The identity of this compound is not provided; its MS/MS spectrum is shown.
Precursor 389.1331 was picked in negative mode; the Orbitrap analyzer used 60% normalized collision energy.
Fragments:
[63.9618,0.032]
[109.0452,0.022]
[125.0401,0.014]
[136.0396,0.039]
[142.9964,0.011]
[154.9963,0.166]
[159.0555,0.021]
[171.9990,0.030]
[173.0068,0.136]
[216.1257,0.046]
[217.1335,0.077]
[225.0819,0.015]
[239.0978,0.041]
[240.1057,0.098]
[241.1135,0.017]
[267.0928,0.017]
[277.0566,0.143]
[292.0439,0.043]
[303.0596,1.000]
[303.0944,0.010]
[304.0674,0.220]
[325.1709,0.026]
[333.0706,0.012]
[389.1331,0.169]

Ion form [M-H]-; neutral M computed as 389.1331 + 1.0073 = 390.1404.
Formula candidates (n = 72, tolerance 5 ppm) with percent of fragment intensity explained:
C14H24FN6O2PS +0.2 ppm, 99%
C15H18N8O5 +0.9 ppm, 93%
C13H20F2N8O2S +1.5 ppm, 96%
C20H23FN2O3S -2.5 ppm, 100%
C11H25F2N6O3PS -2.8 ppm, 95%
Best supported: C20H23FN2O3S, mass error -2.5 ppm, RDBE 10.
Peak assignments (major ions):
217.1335 C13H17N2O-, loss of C7H5FO2S
216.1257 C13H16N2O-, loss of C7H6FO2S
63.9618 O2S-, loss of C20H22FN2O
Pieces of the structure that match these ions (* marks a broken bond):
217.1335 *Nc1ccc2c(c1)N(C(=O)C(C)(C)C)CC2
216.1257 *Nc1ccc2c(c1)N(C(=O)C(C)(C)C)CC2
The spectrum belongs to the C20H23FN2O3S compound c1(S(=O)(=O)Nc2ccc3c(c2)N(C(=O)C(C)(C)C)CC3)ccc(F)cc1C.
